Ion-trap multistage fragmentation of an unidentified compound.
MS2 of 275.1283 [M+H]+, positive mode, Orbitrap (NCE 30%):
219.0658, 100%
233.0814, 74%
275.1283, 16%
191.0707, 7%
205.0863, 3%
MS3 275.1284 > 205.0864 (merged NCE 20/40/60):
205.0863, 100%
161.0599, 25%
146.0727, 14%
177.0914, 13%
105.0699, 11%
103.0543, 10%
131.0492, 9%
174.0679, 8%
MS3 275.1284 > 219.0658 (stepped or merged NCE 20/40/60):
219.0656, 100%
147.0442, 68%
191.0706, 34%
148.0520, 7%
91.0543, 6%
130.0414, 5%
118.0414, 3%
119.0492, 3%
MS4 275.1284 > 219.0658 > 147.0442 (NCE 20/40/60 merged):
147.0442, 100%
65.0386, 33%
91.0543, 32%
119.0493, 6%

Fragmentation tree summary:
C16H19O4+ -(C4H6O)-> C12H13O3+
C16H19O4+ -(C4H8)-> C12H11O4+ -(C3H4O2)-> C9H7O2+
Question: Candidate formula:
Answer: C16H18O4
Question: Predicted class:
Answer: Phenylpropanoids and polyketides > Coumarins and derivatives
Question: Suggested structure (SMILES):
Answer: C=CC(C)(C)c1cc2cc(OC)c(OC)cc2oc1=O
Question: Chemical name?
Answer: Rutacultin
Question: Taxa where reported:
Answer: Ruta chalepensis, Helietta apiculata
